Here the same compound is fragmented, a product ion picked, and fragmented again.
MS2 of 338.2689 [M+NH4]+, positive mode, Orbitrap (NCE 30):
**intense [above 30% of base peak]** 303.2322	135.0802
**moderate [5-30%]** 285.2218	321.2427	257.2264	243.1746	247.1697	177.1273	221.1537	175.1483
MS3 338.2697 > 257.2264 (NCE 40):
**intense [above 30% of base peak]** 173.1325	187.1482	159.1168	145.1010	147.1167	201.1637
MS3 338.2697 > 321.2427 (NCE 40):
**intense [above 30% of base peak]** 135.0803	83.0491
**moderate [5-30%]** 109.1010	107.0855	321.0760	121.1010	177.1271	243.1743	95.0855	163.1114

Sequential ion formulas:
C20H36NO3+ -(CH7NO3)-> C19H29+
C20H36NO3+ -(H3N)-> C20H33O3+
Question: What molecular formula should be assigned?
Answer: C20H32O3
Question: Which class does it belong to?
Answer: Prenol lipids / Diterpenoids
Question: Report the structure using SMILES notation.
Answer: CC1=CC(=O)CC2C1(C)CCC(C)C2(C)CCC(C)CC(=O)O
Question: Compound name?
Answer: DITERPENE DERIV 329
